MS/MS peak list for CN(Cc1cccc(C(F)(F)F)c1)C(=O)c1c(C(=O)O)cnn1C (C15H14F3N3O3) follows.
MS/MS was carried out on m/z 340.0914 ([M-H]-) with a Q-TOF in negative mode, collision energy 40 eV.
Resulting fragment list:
- tall: 159.043 281.079
- medium: 81.047 123.056 126.035 145.027 199.025 214.049
- short: 170.023 186.052
CCS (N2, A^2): 177.6
